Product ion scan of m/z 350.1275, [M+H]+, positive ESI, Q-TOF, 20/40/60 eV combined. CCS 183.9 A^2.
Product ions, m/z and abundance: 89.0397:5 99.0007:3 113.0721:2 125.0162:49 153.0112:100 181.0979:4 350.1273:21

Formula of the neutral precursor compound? C17H20ClN3O3
What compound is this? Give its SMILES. CCn1cc(OC2COCC2NC(=O)c2cccc(Cl)c2C)cn1
What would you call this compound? 3-chloro-N-[(3S,4S)-4-[(1-ethyl-1H-pyrazol-4-yl)oxy]oxolan-3-yl]-2-methylbenzamide
